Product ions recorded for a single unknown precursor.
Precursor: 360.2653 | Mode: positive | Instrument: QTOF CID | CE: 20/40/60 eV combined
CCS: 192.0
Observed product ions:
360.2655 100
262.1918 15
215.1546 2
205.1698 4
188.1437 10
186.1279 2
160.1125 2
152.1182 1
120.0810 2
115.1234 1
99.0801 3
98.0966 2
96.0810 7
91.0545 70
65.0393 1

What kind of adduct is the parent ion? [M+H]+
MolecularFormula: C21H33N3O2
Library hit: N-({[1-(1-benzylpyrrolidin-3-yl)ethyl]carbamoyl}methyl)-3,3-dimethylbutanamide
Assigned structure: CC(NC(=O)CNC(=O)CC(C)(C)C)C1CCN(Cc2ccccc2)C1
